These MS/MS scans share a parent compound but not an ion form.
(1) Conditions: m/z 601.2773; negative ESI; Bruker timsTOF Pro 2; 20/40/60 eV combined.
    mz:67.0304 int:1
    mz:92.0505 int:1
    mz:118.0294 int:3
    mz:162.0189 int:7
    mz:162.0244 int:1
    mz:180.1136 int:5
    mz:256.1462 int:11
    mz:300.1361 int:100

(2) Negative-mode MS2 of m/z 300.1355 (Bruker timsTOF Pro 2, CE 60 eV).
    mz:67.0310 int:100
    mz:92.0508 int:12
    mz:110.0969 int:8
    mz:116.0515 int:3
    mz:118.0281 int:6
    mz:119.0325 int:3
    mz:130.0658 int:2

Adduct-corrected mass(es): 301.1423 from 601.2773 as [2M-H]-, 301.1428 from 300.1355 as [M-H]-.
Question: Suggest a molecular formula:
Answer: C16H19N3O3
Question: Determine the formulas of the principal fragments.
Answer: from the [M-H]- precursor, 118.0281 C7H4NO-; 92.0508 C6H6N-; 67.0310 C3H3N2-
Question: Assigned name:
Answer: 3-[1-(pentan-3-yl)-1H-pyrazole-5-amido]benzoic acid
Question: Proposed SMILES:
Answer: OC(=O)c1cccc(NC(=O)c2ccnn2C(CC)CC)c1
